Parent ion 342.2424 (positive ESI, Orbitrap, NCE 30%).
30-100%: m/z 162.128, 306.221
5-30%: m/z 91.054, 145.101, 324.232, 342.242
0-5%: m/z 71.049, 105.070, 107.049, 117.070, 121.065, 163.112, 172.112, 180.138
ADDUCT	[M+H]+
CANDIDATE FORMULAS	C12H29F2N7O2 (+0.1 ppm), C22H31NO2 (-1.0 ppm), C17H32ClN5 (+1.5 ppm), C14H33ClFN5O (-1.9 ppm), C17H34F3NS (-3.8 ppm); 10 CHNOPSFCl formulas within 5 ppm
FORMULA	C22H31NO2
FRAGMENTS	306.221 C22H28N+, 162.128 C11H16N+, 145.101 C11H13+
SMILES	CCCC(NC(CCC)C(O)c1ccccc1)C(O)c1ccccc1
